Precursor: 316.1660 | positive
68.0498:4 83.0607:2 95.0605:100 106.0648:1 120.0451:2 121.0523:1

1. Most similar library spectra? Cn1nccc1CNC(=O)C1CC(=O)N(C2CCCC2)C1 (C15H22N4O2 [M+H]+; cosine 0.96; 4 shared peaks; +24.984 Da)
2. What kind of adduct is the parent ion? [M+H]+
3. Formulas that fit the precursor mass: C17H21N3O3 (+1.4 ppm), C12H27F2N3S2 (-8.6 ppm), C15H20F3N3O (+9.1 ppm); 34 CHNOPSFCl formulas within 10 ppm
4. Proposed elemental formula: C17H21N3O3
5. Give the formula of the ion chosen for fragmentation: C17H22N3O3+
6. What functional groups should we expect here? amide, benzene ring, pyrazole
7. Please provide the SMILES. Cn1nccc1COCC(=O)N1CC(C)(C)Oc2ccccc21
8. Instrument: Bruker timsTOF Pro 2
9. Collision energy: 60 eV
10. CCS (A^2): 178.0
